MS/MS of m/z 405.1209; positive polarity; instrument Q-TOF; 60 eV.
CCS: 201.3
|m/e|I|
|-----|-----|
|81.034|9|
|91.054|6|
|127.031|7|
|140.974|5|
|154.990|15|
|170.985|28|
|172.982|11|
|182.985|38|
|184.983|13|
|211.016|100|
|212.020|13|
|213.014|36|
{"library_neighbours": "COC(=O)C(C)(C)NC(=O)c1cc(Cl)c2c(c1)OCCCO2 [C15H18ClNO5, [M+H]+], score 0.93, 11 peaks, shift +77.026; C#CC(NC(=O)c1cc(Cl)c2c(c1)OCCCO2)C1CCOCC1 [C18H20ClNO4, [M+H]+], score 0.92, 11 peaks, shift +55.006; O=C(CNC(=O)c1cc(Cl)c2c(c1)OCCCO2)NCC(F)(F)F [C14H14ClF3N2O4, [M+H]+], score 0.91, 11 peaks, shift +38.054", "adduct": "[M+H]+", "neutral_mass": "404.1139", "formula": "C20H21ClN2O5", "fragments": "211.016 C10H8ClO3+, 182.985 C8H4ClO3+, 170.985 C7H4ClO3+, 154.990 C7H4ClO2+, 140.974 C6H2ClO2+, 127.031 C7H8Cl+, 81.034 C5H5O+", "smiles": "O=C(NCc1ccco1)C1CCCN1C(=O)c1cc(Cl)c2c(c1)OCCCO2", "name": "1-(9-chloro-3,4-dihydro-2H-1,5-benzodioxepine-7-carbonyl)-N-[(furan-2-yl)methyl]pyrrolidine-2-carboxamide"}
